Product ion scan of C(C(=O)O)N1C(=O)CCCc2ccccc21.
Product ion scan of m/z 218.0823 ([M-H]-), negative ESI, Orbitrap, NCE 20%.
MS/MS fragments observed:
+++ >30%: 174.092, 218.081 | ++ 5-30%: 116.050, 130.066 | + <5%: 144.081, 146.097, 156.081, 160.076, 172.076
